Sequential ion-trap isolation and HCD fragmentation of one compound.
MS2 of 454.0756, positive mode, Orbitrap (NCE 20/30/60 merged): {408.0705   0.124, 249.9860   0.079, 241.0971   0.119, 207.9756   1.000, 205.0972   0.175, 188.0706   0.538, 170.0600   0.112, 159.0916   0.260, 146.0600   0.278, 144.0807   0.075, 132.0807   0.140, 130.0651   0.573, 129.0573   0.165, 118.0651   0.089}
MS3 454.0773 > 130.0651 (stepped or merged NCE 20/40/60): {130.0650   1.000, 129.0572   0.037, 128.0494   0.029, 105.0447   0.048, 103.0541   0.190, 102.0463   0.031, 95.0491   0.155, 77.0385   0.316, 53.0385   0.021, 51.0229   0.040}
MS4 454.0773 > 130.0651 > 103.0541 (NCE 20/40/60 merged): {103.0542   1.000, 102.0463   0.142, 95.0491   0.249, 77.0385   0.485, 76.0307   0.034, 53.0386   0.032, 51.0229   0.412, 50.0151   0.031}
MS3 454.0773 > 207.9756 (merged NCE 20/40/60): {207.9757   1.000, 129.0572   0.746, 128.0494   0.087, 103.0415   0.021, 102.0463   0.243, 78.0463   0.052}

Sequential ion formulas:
C22H21BrN3O3+ -(C13H13BrN2O3)-> C9H8N+ -(CHN)-> C8H7+
C22H21BrN3O3+ -(C13H14N2O3)-> C9H7BrN+
1. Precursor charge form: [M+H]+
2. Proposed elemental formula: C22H20BrN3O3
3. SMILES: c12cccc(Br)c1ccn2CCC(=O)NC(Cc1c[nH]c2ccccc12)C(=O)O
